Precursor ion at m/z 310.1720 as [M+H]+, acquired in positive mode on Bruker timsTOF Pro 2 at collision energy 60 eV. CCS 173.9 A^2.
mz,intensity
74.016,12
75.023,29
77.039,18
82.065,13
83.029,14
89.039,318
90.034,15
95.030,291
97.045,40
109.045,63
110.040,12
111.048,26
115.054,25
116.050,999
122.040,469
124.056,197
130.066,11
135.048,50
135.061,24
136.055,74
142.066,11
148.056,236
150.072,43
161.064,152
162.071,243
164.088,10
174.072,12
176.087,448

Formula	C19H20FN3
Smiles	N#Cc1ccc(CNCC2CCN(c3ccc(F)cc3)C2)cc1
